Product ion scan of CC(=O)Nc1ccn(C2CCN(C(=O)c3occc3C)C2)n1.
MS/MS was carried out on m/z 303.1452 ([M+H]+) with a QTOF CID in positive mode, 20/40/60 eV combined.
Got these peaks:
BEGIN PEAKS
81.0340/2.1 <C5H5O+>
84.0563/2.2 <C3H6N3+>
96.0450/2.1 <C5H6NO+>
108.0564/6.2 <C5H6N3+>
109.0292/100.0 <C6H5O2+>
126.0666/3.8 <C5H8N3O+>
136.0876/4.8 <C7H10N3+>
178.0890/14.9 <C10H12NO2+>
179.0936/20.7 <C8H11N4O+>
221.1041/43.8 <C10H13N4O2+>
243.1253/3.5 <C13H15N4O+>
261.1355/50.4 <C13H17N4O2+>
285.1356/11.2 <C15H17N4O2+>
303.1465/21.5 <C15H19N4O3+>
END PEAKS
Ion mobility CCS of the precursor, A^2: 163.3
